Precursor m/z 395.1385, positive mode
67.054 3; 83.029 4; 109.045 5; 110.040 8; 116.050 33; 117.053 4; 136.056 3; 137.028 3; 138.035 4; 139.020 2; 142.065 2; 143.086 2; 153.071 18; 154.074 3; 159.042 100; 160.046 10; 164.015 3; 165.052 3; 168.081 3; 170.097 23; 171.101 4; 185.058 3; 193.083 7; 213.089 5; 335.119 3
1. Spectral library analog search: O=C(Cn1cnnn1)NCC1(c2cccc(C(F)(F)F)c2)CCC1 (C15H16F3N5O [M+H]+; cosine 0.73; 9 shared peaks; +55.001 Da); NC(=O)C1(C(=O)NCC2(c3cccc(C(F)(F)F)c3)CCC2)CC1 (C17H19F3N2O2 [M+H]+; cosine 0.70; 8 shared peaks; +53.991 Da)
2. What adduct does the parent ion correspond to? [M+H]+
3. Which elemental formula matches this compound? C20H18F4N2O2
4. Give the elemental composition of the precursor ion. C20H19F4N2O2+
5. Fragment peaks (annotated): 193.083 C12H11F2+; 110.040 C6H5FN+; 109.045 C7H6F+
6. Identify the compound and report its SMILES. N(C(=O)C1(c2cccc(C(F)(F)F)c2)CCCC1)c1ccc(F)c(C(N)=O)c1
7. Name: 2-fluoro-5-{1-[3-(trifluoromethyl)phenyl]cyclopentaneamido}benzamide
8. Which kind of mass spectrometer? Bruker timsTOF Pro 2
9. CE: 60 eV
10. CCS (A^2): 195.5
